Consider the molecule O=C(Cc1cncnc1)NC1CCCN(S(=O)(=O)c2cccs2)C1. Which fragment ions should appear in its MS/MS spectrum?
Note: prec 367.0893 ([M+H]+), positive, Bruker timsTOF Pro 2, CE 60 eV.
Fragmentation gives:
strong (>30%): 98.9906 146.9575
medium (5-30%): 82.0658 82.9961 93.0452 94.0530 121.0403
